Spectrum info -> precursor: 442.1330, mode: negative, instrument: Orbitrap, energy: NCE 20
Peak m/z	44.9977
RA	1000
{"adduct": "[M+HCOO]-", "formula": "C20H17F2N5O2", "precursor_ion": "C21H18F2N5O4-", "smiles": "Cc1c(-c2nc(Cc3cccc(F)c3)no2)nnn1CCOc1ccc(F)cc1", "name": "5-{1-[2-(4-fluorophenoxy)ethyl]-5-methyl-1H-1,2,3-triazol-4-yl}-3-[(3-fluorophenyl)methyl]-1,2,4-oxadiazole"}
